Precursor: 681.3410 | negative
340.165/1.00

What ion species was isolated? [2M-H]-
Which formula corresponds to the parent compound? C19H23N3O3
Looking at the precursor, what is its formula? C38H45N6O6-
Q: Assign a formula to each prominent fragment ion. 340.165 C19H22N3O3-
MS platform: Bruker timsTOF Pro 2
CE: 40 eV
CCS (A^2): 256.8
